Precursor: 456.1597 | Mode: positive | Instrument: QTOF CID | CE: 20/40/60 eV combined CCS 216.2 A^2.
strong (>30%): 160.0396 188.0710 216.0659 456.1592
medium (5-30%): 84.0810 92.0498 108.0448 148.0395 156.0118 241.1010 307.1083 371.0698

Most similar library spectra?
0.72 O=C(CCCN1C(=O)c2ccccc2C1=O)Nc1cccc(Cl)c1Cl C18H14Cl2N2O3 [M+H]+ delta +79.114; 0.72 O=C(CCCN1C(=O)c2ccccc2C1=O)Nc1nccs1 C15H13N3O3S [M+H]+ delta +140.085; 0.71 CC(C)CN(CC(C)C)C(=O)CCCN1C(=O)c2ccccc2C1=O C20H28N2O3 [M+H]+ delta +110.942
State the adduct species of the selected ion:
[M+H]+
Candidate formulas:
C23H25N3O5S (+2.0 ppm), C12H26Cl2F3N9O2 (-3.2 ppm), C14H31ClFN3O8S (+4.4 ppm), C25H26ClNO5 (+5.4 ppm), C13H26ClF4N7O2S (+6.8 ppm); 249 CHNOPSFCl formulas within 10 ppm
Which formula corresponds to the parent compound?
C23H25N3O5S
What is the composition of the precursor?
C23H26N3O5S+
Fragment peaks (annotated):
371.0698 C18H15N2O5S+, 307.1083 C18H15N2O3+, 216.0659 C12H10NO3+, 188.0710 C11H10NO2+, 160.0396 C9H6NO2+, 156.0118 C6H6NO2S+, 92.0498 C6H6N+, 84.0810 C5H10N+
What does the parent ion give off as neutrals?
C5H11N (piperidine) to 371.0698
Assigned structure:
O=C(CCCN1C(=O)c2ccccc2C1=O)Nc1ccc(S(=O)(=O)N2CCCCC2)cc1
